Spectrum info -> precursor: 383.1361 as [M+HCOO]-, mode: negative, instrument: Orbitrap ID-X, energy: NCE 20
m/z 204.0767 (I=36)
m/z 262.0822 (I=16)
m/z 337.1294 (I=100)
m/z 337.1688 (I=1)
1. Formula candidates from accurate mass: C18H18N4O3 (0.0 ppm), C13H19ClN8O (+2.5 ppm), C17H22O7 (+4.0 ppm); 28 CHNOPSFCl formulas within 5 ppm
2. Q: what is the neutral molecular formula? C18H18N4O3
3. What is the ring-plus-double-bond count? 12
4. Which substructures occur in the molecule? amide; benzene ring; pyridine
5. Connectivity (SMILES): CCc1nnc(-c2ccc(=O)n(CC(=O)Nc3ccc(C)cc3)c2)o1
6. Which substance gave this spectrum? 2-[5-(5-ETHYL-1,3,4-OXADIAZOL-2-YL)-2-OXO-1,2-DIHYDROPYRIDIN-1-YL]-N-(4-METHYLPHENYL)ACETAMIDE
